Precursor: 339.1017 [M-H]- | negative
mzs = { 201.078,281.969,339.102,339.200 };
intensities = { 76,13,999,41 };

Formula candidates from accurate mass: C10H18ClF5N4O (+0.1 ppm), C18H17ClN4O (-0.3 ppm), C9H19F3N2O8 (-1.1 ppm), C15H23ClF2O2S (+4.2 ppm), C7H20Cl2F2N8O (-4.5 ppm); 40 CHNOPSFCl formulas within 5 ppm. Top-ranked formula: C18H17ClN4O. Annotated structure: C(=O)(NC1CC(c2ccc(Cl)cc2)C1)c1ccnc2nc(C)[nH]c12. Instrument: Orbitrap ID-X. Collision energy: NCE 20%.
